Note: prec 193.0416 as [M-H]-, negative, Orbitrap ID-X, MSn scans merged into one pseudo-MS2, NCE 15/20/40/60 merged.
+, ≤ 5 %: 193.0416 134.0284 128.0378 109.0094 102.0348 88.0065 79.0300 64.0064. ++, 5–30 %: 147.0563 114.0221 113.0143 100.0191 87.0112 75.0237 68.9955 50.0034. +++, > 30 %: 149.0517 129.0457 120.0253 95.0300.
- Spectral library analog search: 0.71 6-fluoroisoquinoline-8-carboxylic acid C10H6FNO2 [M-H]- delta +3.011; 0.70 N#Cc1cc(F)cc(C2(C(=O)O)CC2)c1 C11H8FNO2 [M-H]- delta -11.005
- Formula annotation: C9H7FN2O2
- Proposed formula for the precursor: C9H6FN2O2-
- Which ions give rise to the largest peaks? 149.0517 C8H6FN2-, 129.0457 C8H5N2-, 128.0378 C8H4N2-, 120.0253 C7H3FN-, 114.0221 C7H2N2-, 113.0143 C7HN2-
- Annotation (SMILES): Cn1ncc2ccc(F)c(C(=O)O)c21
